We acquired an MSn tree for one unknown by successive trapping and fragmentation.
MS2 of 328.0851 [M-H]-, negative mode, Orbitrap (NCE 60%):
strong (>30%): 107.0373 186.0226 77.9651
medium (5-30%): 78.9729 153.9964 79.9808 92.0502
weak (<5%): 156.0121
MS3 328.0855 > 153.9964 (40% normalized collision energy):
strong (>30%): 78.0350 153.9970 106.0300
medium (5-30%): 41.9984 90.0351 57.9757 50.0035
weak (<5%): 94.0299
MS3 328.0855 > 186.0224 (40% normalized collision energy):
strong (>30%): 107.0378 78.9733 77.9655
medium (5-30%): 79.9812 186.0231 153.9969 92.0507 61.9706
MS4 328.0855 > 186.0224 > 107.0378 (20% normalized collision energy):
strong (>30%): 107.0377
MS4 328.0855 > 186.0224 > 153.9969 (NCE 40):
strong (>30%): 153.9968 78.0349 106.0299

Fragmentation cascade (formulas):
C14H18NO6S- -(C8H14O4)-> C6H4NO2S-
C14H18NO6S- -(C7H10O3)-> C7H8NO3S- -(CH3O2S)-> C6H5NO-
C14H18NO6S- -(C7H10O3)-> C7H8NO3S- -(CH4O)-> C6H4NO2S-
formula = C14H19NO6S
smiles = COc1ccccc1S(=O)(=O)NCC1(C(=O)O)CCOCC1
